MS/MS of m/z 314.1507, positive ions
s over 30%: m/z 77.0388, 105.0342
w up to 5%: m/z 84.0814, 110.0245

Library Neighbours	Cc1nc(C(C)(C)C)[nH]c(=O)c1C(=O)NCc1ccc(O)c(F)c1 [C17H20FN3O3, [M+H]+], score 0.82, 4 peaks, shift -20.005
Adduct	[M+H]+
Candidate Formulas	C17H19N3O3 (+2.5 ppm), C13H23F3NO2P (+5.0 ppm), C11H20N7O2P (+5.8 ppm), C14H20F5NO (-9.8 ppm); 34 CHNOPSFCl formulas within 10 ppm
Formula	C17H19N3O3
Fragments	105.0342 C7H5O+, 77.0388 C6H5+
Smiles	Cc1cc(C(=O)NC2CCCN(C(=O)c3ccccc3)C2)no1
Instrument	Bruker timsTOF Pro 2
Collision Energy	40 eV
Ccs	173.0
